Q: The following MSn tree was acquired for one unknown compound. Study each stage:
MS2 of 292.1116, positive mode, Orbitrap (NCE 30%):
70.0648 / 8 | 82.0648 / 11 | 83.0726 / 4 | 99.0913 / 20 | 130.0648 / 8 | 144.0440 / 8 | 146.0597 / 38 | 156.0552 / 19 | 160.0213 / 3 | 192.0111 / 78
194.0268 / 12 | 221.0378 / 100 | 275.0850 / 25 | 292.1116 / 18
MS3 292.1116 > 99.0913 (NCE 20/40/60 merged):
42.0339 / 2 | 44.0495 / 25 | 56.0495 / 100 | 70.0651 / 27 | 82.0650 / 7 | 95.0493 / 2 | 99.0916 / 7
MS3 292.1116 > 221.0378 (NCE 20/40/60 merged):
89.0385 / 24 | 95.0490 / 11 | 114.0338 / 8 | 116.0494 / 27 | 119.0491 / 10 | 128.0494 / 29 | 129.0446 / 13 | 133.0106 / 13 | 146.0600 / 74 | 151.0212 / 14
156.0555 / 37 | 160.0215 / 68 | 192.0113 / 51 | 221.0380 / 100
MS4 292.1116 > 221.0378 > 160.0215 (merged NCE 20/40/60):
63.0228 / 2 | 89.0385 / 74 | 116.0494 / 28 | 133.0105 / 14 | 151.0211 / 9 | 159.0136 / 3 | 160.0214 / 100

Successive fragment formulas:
C14H18N3O2S+ -(C9H7NO2S)-> C5H11N2+
C14H18N3O2S+ -(C4H9N)-> C10H9N2O2S+ -(CH3NO2)-> C9H6NS+
Q: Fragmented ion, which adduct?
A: [M+H]+
Q: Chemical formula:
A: C14H17N3O2S
Q: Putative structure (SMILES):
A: NC1CCN(S(=O)(=O)c2cccc3cnccc23)CC1
